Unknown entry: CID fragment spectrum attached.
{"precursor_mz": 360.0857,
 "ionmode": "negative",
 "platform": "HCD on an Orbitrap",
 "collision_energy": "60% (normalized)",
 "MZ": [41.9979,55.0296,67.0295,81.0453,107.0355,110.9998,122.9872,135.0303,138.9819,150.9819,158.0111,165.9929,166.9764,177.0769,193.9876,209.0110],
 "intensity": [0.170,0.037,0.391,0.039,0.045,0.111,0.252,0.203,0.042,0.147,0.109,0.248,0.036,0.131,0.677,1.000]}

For [M-H]- the neutral molecule weighs 360.0857 + 1.0073 = 361.0930.
Within 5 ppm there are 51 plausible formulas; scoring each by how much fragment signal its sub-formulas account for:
C10H17ClN9O2P -0.4 ppm, 100%
C12H14F3N7OS -0.8 ppm, 82%
C11H17Cl2N9O -0.9 ppm, 96%
C15H16N5O4P -2.8 ppm, 100%
C16H16ClN5O3 -3.3 ppm, 100%
Fragment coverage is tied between C16H16ClN5O3 and C15H16N5O4P; the assignment is C16H16ClN5O3 (-3.3 ppm, RDBE 11).
Interpretation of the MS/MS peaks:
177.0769 C8H9N4O-, loss of C8H6ClNO2
135.0303 C5H3N4O-, loss of C11H12ClNO2
122.9872 C6H2ClN-, loss of C10H13N4O3
67.0295 C3H3N2-, loss of C13H12ClN3O3
41.9979 CNO-, loss of C15H15ClN4O2; cyanate
Assign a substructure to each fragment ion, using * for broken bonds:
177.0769 *c1nnc(-c2ccnn2C(C)C)o1
135.0303 *c1nnc(-c2ccnn2*)o1
67.0295 *c1ccnn1*
With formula C16H16ClN5O3, the structure that explains the spectrum is COc1ccc(Cl)cc1C(=O)Nc1nnc(-c2ccnn2C(C)C)o1.
